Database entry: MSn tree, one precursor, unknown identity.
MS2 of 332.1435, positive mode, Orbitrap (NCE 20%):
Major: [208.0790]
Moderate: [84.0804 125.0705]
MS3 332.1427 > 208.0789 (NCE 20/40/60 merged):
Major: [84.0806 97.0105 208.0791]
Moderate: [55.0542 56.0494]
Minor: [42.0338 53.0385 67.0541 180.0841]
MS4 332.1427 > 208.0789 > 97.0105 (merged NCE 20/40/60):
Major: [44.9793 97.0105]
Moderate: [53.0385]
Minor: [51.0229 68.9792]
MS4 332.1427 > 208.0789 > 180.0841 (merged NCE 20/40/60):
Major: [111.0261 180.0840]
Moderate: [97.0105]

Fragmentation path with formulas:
C17H22N3O2S+ -(C6H8N2O)-> C11H14NOS+ -(C6H9NO)-> C5H5S+
C17H22N3O2S+ -(C6H8N2O)-> C11H14NOS+ -(CO)-> C10H14NS+
{"adduct": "[M+H]+", "formula": "C17H21N3O2S", "smiles": "Cc1cc(C)nc(OC2CCCN(C(=O)Cc3ccsc3)C2)n1"}
